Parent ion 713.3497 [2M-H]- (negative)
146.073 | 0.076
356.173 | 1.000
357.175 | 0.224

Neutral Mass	357.1801
Formula	C18H23N5O3
Precursor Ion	C36H45N10O6-
Groups	amide, lactam, pyrazole, pyrimidine
Smiles	n12nc(C)cc1ncc(C(=O)NC1CCC(=O)NC1C1CCCO1)c2C
Instrument	Bruker timsTOF Pro 2
Collision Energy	20/40/60 eV combined
Ccs	261.1
